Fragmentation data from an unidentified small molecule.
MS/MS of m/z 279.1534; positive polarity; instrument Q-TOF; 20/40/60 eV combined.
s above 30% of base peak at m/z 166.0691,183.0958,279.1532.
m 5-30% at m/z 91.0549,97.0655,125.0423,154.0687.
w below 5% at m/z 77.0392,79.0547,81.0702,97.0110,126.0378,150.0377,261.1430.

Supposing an [M+H]+ ion, M works out to 279.1534 - 1.0073 = 278.1461 Da.
For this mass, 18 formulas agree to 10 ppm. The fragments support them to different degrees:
C12H23FN2O2S -1.1 ppm, 58%
C13H27O2PS -2.9 ppm, 23%
C15H22N2OS +3.0 ppm, 100%
C14H24ClFO2 +4.4 ppm, 45%
C8H19FN8S +8.6 ppm, 84%
C8H19FN8S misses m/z 97.0655; C15H22N2OS gets it as C6H9O+.
Scoring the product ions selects C15H22N2OS (mass error +3.0 ppm, RDBE 6).
Formulas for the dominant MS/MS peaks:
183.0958 C9H15N2S+, loss of C6H8O
166.0691 C9H12NS+, loss of C6H11NO
154.0687 C8H12NS+, loss of C7H11NO
125.0423 C7H9S+, loss of C8H14N2O
97.0655 C6H9O+, loss of C9H14N2S
97.0110 C5H5S+, loss of C10H18N2O
Correct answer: Cc1nc2c(s1)CCCC2CNC(=O)C1CC1(C)C with formula C15H22N2OS
No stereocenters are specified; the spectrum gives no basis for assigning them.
